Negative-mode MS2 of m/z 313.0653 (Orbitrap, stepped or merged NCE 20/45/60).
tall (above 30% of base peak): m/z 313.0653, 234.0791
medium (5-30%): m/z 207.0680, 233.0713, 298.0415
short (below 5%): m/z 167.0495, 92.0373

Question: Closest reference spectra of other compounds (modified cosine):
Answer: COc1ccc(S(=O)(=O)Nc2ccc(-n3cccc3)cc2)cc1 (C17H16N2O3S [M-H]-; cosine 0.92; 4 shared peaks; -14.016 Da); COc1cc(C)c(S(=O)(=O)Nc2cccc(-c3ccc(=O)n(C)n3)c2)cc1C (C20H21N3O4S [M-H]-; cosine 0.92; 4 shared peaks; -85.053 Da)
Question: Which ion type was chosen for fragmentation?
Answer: [M-H]-
Question: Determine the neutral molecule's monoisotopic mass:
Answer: 314.0725
Question: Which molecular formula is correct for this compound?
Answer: C16H14N2O3S
Question: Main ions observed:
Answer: 298.0415 C15H10N2O3S-
Question: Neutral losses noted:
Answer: CH3 (a methyl radical) to 298.0415
Question: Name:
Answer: 4-methoxy-N-(pyridin-4-yl)naphthalene-1-sulfonamide
Question: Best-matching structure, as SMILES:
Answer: COc1ccc(S(=O)(=O)Nc2ccncc2)c2ccccc12
